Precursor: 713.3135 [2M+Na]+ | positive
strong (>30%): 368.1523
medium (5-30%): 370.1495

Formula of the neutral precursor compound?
C17H23N5OS
What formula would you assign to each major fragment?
368.1523 C17H23N5NaOS+
Which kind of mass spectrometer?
Bruker timsTOF Pro 2
Energy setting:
stepped 20/40/60 eV
CCS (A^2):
283.2
